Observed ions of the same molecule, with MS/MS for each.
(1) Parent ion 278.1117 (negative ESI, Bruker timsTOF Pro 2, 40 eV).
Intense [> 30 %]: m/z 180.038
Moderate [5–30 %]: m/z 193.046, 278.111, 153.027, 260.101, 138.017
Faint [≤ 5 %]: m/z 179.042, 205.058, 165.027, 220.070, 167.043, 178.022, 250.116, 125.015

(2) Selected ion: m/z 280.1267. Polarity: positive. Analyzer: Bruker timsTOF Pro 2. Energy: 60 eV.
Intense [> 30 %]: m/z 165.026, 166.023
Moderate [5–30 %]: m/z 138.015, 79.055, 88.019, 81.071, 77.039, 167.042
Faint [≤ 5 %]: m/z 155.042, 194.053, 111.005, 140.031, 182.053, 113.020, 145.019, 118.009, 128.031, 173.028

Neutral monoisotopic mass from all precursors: 279.1190 from 278.1117 as [M-H]-; 279.1194 from 280.1267 as [M+H]+.
1. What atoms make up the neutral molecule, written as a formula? C14H15F2N3O
2. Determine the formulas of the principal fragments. from the [M+H]+ precursor, 167.042 C8H5F2N2+, 165.026 C8H3F2N2+, 81.071 C6H9+
3. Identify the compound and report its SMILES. OC1CCC(CNc2cnc3cc(F)c(F)cc3n2)C1
